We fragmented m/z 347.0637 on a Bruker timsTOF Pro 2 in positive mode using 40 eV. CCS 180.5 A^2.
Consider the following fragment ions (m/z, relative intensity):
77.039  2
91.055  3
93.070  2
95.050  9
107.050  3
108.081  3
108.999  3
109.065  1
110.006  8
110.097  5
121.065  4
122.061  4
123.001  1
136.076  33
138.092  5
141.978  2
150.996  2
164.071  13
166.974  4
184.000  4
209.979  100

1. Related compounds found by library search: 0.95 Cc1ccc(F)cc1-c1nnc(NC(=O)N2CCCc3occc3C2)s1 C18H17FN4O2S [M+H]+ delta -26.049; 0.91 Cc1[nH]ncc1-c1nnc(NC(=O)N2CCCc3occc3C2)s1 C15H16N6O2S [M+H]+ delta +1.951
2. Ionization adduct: [M+H]+
3. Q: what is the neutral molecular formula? C15H14N4O2S2
4. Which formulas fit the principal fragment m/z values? 209.979 C7H4N3OS2+, 164.071 C9H10NO2+, 136.076 C8H10NO+, 110.097 C7H12N+, 95.050 C6H7O+
5. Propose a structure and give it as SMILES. c1(-c2ccsc2)nnc(NC(=O)N2CCCc3occc3C2)s1
